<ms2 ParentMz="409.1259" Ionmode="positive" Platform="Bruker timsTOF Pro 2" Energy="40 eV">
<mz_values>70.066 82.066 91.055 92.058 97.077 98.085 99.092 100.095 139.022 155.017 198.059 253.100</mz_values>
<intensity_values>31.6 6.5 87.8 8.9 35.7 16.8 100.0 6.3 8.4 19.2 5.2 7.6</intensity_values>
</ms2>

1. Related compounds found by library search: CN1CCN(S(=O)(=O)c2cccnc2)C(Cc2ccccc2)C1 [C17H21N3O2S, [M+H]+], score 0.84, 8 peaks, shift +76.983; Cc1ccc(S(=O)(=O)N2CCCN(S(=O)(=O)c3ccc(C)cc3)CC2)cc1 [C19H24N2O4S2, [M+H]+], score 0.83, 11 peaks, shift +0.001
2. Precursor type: [M+H]+
3. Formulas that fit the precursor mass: C12H21F4N4O5P (+0.1 ppm), C19H24N2O4S2 (+2.1 ppm), C17H21FN6OS2 (-3.9 ppm), C20H21FO8 (-8.4 ppm); 202 CHNOPSFCl formulas within 10 ppm
4. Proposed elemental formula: C19H24N2O4S2
5. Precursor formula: C19H25N2O4S2+
6. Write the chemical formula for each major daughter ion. 99.092 C5H11N2+; 97.077 C5H9N2+; 91.055 C7H7+
7. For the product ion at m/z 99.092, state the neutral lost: C14H14O4S2
8. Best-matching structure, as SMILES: Cc1ccc(S(=O)(=O)N2CCN(S(=O)(=O)c3ccc(C)cc3)C(C)C2)cc1
9. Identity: 2-methyl-1,4-bis(4-methylbenzenesulfonyl)piperazine
